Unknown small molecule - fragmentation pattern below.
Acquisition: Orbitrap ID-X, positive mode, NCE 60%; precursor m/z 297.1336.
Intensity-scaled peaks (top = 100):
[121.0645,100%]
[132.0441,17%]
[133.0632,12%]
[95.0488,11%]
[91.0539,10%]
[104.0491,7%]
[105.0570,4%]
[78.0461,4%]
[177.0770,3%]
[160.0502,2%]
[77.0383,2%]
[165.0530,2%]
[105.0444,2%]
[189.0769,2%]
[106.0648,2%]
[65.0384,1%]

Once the [M+H]+ adduct is accounted for, M = 297.1336 - 1.0073 = 296.1263 Da.
Of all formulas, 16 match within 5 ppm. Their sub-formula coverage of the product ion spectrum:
C11H16F4N4O +1.0 ppm, 74%
C16H24OS2 -1.8 ppm, 74%
C9H13FN10O +1.8 ppm, 99%
C16H16N4O2 -3.4 ppm, 100%
Parsimony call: C16H16N4O2 (-3.4 ppm, RDBE 11) beats C9H13FN10O, which covers the fragments equally but needs more heteroatom kinds.
My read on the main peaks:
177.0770 C8H9N4O+, loss of C8H8O
133.0632 C7H7N3+, loss of C9H10NO2
132.0441 C8H6NO+, loss of C8H11N3O
121.0645 C8H9O+, loss of C8H8N4O; methoxybenzyl
105.0570 C7H7N+, loss of C9H10N3O2
104.0491 C7H6N+, loss of C9H11N3O2
95.0488 C6H7O+, loss of C10H10N4O
91.0539 C7H7+, loss of C9H10N4O2; benzyl/tropylium
78.0461 C6H6+, loss of C10H11N4O2
Substructures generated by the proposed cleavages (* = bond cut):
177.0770 *NC(=O)c1ccc2c(c1)nnn2C
133.0632 *c1ccc2c(c1)nnn2C
132.0441 *C(=O)NCc1ccc(*)cc1
121.0645 *Cc1ccc(OC)cc1
Likely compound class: Organoheterocyclic compounds > Benzotriazoles
Compound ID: N-[(4-METHOXYPHENYL)METHYL]-1-METHYL-1H-1,2,3-BENZOTRIAZOLE-5-CARBOXAMIDE; molecular formula C16H16N4O2; SMILES COc1ccc(CNC(=O)c2ccc3c(c2)nnn3C)cc1
